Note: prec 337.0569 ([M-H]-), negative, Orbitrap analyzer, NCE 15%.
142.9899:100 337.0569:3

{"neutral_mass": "338.0645", "formula": "C13H14ClF3N2O3", "smiles": "CCC(C)NC(=O)NC1(C(F)(F)F)Oc2ccc(Cl)cc2O1"}
